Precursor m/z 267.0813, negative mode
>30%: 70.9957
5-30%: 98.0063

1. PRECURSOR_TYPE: [M-H]-
2. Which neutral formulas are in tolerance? C12H16N2O3S (+1.5 ppm), C15H12F4 (+4.0 ppm), C8H16N2O8 (-7.8 ppm); 29 CHNOPSFCl formulas within 10 ppm
3. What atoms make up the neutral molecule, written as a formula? C12H16N2O3S
4. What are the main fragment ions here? 98.0063 C4H4NS-
5. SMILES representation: Cc1ncsc1C(=O)NC1(C(=O)O)CCCCC1
6. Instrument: Bruker timsTOF Pro 2
7. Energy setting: 60 eV
8. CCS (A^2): 228.9
